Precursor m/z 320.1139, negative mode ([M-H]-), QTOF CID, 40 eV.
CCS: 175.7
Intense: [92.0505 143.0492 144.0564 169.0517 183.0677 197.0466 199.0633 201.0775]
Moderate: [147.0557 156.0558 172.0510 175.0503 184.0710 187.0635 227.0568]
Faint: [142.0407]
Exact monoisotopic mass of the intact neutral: 321.1226
Possible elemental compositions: C12H23F4NS2 (+1.2 ppm), C11H19F4NO5 (+3.9 ppm), C17H15N5O2 (-4.4 ppm), C11H23Cl2F2N3O (+7.9 ppm); 43 CHNOPSFCl formulas within 10 ppm
Proposed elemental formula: C17H15N5O2
From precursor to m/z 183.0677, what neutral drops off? C7H7NO2
Groups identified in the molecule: amide; benzene ring
Which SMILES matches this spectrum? O=C(CNC(=O)c1cccc(-c2ncn[nH]2)c1)Nc1ccccc1
